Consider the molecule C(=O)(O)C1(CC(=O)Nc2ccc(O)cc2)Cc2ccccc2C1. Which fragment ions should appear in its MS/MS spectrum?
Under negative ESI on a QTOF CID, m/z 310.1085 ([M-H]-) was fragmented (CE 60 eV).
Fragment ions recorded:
Abundant (over 30%): m/z 107.0369 108.0445 [C6H6NO-]
Less abundant (5 to 30%): m/z 115.0549 [C9H7-] 129.0707 [C10H9-] 156.0577 [C11H8O-] 183.0459 [C12H7O2-]
Low abundance (up to 5%): m/z 134.0248 [C7H4NO2-] 157.0651 [C11H9O-]
CCS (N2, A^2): 177.0
